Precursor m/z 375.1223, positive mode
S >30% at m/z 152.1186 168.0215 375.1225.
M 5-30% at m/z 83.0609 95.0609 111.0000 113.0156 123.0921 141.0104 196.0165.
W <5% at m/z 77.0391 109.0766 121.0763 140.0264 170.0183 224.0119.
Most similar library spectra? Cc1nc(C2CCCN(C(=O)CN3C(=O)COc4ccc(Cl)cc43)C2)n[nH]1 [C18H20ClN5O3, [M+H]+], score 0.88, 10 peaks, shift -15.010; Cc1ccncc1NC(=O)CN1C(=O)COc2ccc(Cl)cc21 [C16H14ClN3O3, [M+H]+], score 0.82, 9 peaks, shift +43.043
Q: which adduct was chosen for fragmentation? [M+H]+
What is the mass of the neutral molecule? 374.1146
Which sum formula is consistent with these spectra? C18H19ClN4O3
Elemental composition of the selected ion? C18H20ClN4O3+
What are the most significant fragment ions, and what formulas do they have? 196.0165 C9H7ClNO2+; 168.0215 C8H7ClNO+; 152.1186 C8H14N3+; 141.0104 C7H6ClO+; 123.0921 C7H11N2+
Assign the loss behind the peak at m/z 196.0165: C9H13N3O
Diagnostic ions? 77.0391 = phenyl
Annotation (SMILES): Cn1ccnc1C1CCN(C(=O)CN2C(=O)COc3ccc(Cl)cc32)C1
Instrument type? Bruker timsTOF Pro 2
Which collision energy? 20/40/60 eV combined
CCS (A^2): 186.4
